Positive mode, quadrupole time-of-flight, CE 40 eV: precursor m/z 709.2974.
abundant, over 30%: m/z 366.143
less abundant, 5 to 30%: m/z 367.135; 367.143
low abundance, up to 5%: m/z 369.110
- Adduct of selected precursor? [2M+Na]+
- Give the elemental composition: C18H21N3O4
- Fragment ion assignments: 366.143 C18H21N3NaO4+
